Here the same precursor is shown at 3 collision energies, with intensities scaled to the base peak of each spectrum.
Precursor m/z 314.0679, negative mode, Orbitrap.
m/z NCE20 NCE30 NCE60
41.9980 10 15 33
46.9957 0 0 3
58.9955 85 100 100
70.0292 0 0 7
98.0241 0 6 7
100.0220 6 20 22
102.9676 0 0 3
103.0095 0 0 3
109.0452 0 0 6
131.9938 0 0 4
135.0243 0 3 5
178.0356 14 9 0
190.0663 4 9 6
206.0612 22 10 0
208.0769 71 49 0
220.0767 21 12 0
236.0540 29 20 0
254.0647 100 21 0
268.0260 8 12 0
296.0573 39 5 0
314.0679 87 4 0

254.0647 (C12H13FNO2S-) rules the low-energy spectrum, and 58.9955 (C2H3S-) rules the high-energy one.
Which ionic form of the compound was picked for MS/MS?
[M-H]-
State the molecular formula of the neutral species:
C14H18FNO2S2
Any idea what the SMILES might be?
O=C(Cc1ccc(F)cc1)NCC1(O)CSCCSC1
